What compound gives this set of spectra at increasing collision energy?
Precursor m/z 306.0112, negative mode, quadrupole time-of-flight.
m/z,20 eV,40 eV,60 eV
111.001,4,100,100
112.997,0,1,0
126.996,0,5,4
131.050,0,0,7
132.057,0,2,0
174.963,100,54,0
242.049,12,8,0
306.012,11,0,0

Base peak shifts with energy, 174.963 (C6H4ClO2S-) first, then 111.001 (C6H4Cl-) at the top of the ramp.
- What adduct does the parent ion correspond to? [M-H]-
- Annotated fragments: 174.963 C6H4ClO2S-; 111.001 C6H4Cl-
- Neutral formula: C13H10ClN3O2S
- Output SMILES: O=S(=O)(Nc1nc2ccccc2[nH]1)c1cccc(Cl)c1
